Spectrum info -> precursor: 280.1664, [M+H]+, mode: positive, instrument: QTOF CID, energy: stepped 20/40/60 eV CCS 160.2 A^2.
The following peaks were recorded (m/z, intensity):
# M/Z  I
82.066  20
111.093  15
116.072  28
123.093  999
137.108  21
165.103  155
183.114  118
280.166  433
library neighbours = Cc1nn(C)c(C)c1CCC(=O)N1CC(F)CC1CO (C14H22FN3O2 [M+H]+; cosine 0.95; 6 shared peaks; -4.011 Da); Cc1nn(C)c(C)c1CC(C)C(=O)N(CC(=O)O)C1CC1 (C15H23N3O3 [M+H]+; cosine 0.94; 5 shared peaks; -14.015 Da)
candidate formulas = C14H21N3O3 (+3.0 ppm), C13H26ClNO3 (-3.6 ppm), C12H23F2N3S (+3.8 ppm), C11H25N3O3S (-9.1 ppm), C14H24ClF2N (+9.3 ppm); 12 CHNOPSFCl formulas within 10 ppm
formula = C14H21N3O3
fragments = 165.103 C9H13N2O+; 123.093 C7H11N2+
smiles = Cc1nn(C)c(C)c1CCC(=O)N(CC(=O)O)C1CC1
